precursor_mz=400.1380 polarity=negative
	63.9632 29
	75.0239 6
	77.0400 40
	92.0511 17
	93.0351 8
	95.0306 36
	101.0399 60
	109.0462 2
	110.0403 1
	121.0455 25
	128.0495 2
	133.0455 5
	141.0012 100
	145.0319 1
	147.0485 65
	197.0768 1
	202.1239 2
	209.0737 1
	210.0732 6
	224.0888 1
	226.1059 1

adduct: [M-H]-
candidate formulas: C22H24FNO3S (-2.0 ppm), C17H19F4N5O2 (-5.5 ppm), C28H19NO2 (+9.2 ppm); 126 CHNOPSFCl formulas within 10 ppm
formula: C22H24FNO3S
groups: amide, sulfone, benzene ring, aryl fluoride
smiles: O=C(NC1CC1c1cccc(F)c1)C1(S(=O)(=O)c2ccccc2)CCCCC1
instrument: Bruker timsTOF Pro 2
collision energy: 60 eV
ccs: 192.2
